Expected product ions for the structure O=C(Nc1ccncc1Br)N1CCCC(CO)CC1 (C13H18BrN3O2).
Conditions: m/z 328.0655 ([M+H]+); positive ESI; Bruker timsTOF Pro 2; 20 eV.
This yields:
328.0660   100 C13H19BrN3O2+; 130.1233   58 C7H16NO+; 198.9506   54 C6H4BrN2O+; 156.1027   10 C8H14NO2+; 172.9720   8 C5H6BrN2+;
173.9555   6; 112.1129   6 C7H14N+; 138.0920   2 C8H12NO+; 248.1400   2 C13H18N3O2+
Ion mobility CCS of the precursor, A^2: 168.9
